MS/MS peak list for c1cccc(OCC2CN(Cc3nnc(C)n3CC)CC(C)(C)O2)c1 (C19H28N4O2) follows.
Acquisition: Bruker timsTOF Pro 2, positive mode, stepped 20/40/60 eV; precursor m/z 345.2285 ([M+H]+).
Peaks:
{"data": [[234.150,100,"C14H20NO2+"],[345.229,33,"C19H29N4O2+"],[98.061,11,"C5H8NO+"],[98.097,8,"C6H12N+"],[140.108,4,"C8H14NO+"],[84.081,3,"C5H10N+"],[141.115,2,"C6H13N4+"]]}
Ion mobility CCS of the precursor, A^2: 186.1
